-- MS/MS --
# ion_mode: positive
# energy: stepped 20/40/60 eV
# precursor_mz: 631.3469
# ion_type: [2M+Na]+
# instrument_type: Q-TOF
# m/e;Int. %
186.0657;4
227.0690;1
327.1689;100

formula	C17H24N2O3
smiles	CC=Cc1ccc(OCC(=O)N2CCNCC2C)c(OC)c1
